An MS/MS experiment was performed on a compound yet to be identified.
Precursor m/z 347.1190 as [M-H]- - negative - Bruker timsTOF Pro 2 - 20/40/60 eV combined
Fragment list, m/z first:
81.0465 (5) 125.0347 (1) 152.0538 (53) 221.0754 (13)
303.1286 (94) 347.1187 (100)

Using [M-H]-, the arithmetic 347.1190 + 1.0073 gives 348.1263 Da for M.
87 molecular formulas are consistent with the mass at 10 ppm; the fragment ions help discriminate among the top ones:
C11H23F2N2O6P +0.3 ppm, 100%
C13H21FN4O4S -1.4 ppm, 100%
C16H20N4O3S +1.9 ppm, 100%
C11H15F3N8O2 -2.1 ppm, 100%
C13H18F6N2O2 -2.8 ppm, 100%
Tie-break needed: C16H20N4O3S = C11H15F3N8O2 on fragment coverage. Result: C16H20N4O3S (+1.9 ppm, RDBE 9).
Fragments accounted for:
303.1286 C15H19N4OS-, loss of carbon dioxide (CO2)
221.0754 C11H13N2OS-, loss of C5H6N2O2
152.0538 C8H10NS-, loss of C8H9N3O3
81.0465 C4H5N2-, loss of C12H14N2O3S
Likely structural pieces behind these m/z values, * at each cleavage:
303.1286 *c1cnn(C)c1C(=O)NC(C)c1nc2c(s1)CCCCC2
221.0754 *C(=O)NC(C)c1nc2c(s1)CCCCC2
152.0538 *c1nc2c(s1)CCCCC2
81.0465 *c1cnn(C)c1*
This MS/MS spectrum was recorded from C(=O)(NC(C)c1nc2c(s1)CCCCC2)c1c(C(=O)O)cnn1C, which has the formula C16H20N4O3S.
